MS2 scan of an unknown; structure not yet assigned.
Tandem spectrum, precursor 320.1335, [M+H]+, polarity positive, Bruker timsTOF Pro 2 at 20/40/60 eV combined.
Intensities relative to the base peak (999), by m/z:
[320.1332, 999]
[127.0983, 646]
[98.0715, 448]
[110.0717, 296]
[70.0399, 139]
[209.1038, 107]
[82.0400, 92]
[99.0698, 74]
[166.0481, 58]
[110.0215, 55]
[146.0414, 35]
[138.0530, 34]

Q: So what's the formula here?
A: C12H16F3N5O2
Q: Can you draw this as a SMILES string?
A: CCn1cnnc1CNC(=O)C1CC(=O)N(CC(F)(F)F)C1
